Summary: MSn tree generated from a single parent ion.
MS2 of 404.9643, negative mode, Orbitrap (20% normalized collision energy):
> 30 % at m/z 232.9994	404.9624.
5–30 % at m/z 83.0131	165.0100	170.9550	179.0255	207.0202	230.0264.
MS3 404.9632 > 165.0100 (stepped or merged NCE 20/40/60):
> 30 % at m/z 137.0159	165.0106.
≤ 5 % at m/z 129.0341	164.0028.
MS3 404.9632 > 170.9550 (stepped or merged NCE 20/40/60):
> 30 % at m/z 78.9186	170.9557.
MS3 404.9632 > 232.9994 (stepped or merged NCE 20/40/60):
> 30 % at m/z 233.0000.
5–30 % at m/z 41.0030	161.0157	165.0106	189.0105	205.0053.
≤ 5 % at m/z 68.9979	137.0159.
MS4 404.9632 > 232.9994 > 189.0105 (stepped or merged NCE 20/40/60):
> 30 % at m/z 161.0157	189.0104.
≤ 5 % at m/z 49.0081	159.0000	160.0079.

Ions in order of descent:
C17H11BrClN2O3- -(C7H10BrClO2)-> C10HN2O-
C17H11BrClN2O3- -(C12H7ClO3)-> C5H4BrN2-
C17H11BrClN2O3- -(C5H5BrN2)-> C12H6ClO3- -(CO2)-> C11H6ClO-
Q: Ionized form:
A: [M-H]-
Q: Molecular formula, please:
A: C17H12BrClN2O3
Q: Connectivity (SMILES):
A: n1cc(Br)ccc1N1C(=O)C(O)=C(C(C)=O)C1c1ccc(Cl)cc1
